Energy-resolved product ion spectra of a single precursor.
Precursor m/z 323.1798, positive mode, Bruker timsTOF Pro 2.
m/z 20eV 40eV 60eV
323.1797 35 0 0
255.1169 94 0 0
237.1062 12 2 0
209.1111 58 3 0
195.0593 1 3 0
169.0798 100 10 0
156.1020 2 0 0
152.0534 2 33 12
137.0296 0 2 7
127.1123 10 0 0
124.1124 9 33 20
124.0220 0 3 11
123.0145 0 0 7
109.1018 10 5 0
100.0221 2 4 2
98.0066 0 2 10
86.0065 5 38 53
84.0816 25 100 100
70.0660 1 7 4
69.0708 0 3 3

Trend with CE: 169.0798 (C8H13N2S+) dominant early, 84.0816 (C5H10N+) dominant late.
Determine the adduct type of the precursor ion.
[M+H]+
Major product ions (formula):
255.1169 C12H19N2O2S+, 237.1062 C12H17N2OS+, 209.1111 C11H17N2S+, 169.0798 C8H13N2S+, 152.0534 C8H10NS+, 127.1123 C8H15O+, 124.1124 C8H14N+, 124.0220 C6H6NS+
What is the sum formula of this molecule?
C17H26N2O2S
What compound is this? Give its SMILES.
N1(C(=O)C(CC)OC2CCCC2)CCCCC1c1nccs1
